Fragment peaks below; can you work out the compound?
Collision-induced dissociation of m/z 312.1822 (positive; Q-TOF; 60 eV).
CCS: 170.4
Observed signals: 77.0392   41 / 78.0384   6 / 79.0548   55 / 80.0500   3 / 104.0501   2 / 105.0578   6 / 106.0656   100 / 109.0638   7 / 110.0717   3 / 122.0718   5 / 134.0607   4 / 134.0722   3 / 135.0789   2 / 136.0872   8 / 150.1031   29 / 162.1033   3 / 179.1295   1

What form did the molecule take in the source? [M+H]+. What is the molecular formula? C17H21N5O. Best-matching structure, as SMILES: Nc1nccc(C2CCCN(C(=O)c3cc[nH]c3C3CC3)C2)n1.
